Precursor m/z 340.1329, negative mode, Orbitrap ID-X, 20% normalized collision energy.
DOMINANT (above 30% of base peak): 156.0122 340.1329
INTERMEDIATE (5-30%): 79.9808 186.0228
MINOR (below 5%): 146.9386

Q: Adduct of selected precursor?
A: [M-H]-
Q: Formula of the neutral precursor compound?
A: C15H23N3O4S
Q: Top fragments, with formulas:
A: 186.0228 C7H8NO3S-, 156.0122 C6H6NO2S-, 79.9808 H2NO2S-
Q: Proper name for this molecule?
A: Levosulpiride
Q: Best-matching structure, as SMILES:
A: CCN1CCCC1CNC(=O)c1cc(S(N)(=O)=O)ccc1OC
